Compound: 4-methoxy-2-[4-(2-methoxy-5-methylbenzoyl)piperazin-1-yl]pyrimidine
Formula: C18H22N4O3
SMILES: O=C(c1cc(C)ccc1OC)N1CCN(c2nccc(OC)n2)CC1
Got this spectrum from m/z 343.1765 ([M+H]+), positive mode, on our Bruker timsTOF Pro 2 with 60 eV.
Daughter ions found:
149.0606=57 [C9H9O2+]
134.0373=15
119.0499=3 [C8H7O+]
106.0420=44
105.0342=25 [C7H5O+]
93.0706=4 [C7H9+]
91.0549=100 [C7H7+]
78.0467=15 [C6H6+]
77.0390=10 [C6H5+]
65.0389=4
CCS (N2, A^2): 180.0
